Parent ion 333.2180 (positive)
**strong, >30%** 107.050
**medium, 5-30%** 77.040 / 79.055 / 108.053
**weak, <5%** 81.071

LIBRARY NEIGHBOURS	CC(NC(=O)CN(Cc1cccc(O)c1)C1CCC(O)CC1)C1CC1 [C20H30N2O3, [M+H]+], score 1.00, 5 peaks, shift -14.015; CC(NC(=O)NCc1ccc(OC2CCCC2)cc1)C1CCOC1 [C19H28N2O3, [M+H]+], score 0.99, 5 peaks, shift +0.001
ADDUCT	[M+H]+
NEUTRAL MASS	332.2100
CANDIDATE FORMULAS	C19H28N2O3 (+2.2 ppm), C16H32N2O3S (-7.9 ppm), C17H27F3N2O (+9.6 ppm); 19 CHNOPSFCl formulas within 10 ppm
FORMULA	C19H28N2O3
GROUPS	amide, phenol, alcohol, tertiary amine, benzene ring
SMILES	CN(C(=O)CN(Cc1cccc(O)c1)C1CCC(O)CC1)C1CC1
NAME	N-cyclopropyl-2-[(4-hydroxycyclohexyl)[(3-hydroxyphenyl)methyl]amino]-N-methylacetamide
INSTRUMENT	Bruker timsTOF Pro 2
COLLISION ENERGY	60 eV
CCS	182.5
